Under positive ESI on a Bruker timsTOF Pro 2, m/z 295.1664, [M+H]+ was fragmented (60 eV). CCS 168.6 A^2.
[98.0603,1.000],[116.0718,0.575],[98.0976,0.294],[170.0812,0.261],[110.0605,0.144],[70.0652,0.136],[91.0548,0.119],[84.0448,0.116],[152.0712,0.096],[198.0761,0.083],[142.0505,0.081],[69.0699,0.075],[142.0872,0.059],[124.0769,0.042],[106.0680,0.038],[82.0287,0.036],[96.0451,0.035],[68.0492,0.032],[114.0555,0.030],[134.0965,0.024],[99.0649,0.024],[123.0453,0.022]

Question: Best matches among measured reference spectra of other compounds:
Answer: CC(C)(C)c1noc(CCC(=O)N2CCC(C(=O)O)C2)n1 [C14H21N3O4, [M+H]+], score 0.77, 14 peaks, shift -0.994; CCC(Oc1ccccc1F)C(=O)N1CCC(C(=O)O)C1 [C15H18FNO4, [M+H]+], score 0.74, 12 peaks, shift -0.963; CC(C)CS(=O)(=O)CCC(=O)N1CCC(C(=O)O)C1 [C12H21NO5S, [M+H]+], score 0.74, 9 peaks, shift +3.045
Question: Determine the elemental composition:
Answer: C15H22N2O4
Question: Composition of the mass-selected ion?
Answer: C15H23N2O4+
Question: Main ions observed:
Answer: 170.0812 C8H12NO3+; 116.0718 C5H10NO2+; 110.0605 C6H8NO+; 98.0976 C6H12N+; 98.0603 C5H8NO+; 91.0548 C7H7+; 84.0448 C4H6NO+; 70.0652 C4H8N+
Question: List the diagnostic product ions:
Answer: 70.0652 = pyrrolinium (proline/pyrrolidine immonium)
Question: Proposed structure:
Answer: O=C(O)C1CCN(C(=O)C2CC(=O)N(C3CCCC3)C2)C1
Question: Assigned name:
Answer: 1-(1-cyclopentyl-5-oxopyrrolidine-3-carbonyl)pyrrolidine-3-carboxylic acid
